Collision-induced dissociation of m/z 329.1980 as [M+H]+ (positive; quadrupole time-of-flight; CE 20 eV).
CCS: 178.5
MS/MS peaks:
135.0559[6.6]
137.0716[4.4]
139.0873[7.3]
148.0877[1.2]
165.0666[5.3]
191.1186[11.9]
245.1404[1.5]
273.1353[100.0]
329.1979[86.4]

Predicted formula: C18H24N4O2. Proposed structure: CCC(C)n1ncc(C(=O)N(C)c2ccc(OC)nc2)c1C1CC1. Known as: 1-(butan-2-yl)-5-cyclopropyl-N-(6-methoxypyridin-3-yl)-N-methyl-1H-pyrazole-4-carboxamide.
